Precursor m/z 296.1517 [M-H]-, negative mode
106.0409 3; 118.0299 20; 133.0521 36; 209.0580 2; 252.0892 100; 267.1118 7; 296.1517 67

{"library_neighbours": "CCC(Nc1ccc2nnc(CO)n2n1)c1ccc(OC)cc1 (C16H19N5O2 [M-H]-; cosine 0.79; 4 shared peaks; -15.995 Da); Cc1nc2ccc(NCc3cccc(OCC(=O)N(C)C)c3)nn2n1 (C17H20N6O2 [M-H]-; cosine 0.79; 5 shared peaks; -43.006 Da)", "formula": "C16H19N5O", "fragments": "267.1118 C14H13N5O-, 252.0892 C13H10N5O-, 133.0521 C6H5N4-", "rdbe": "10", "smiles": "CCC(Nc1ccc2nnc(C)n2n1)c1ccc(OC)cc1", "instrument": "Bruker timsTOF Pro 2", "collision_energy": "20/40/60 eV combined", "ccs": "176.3"}
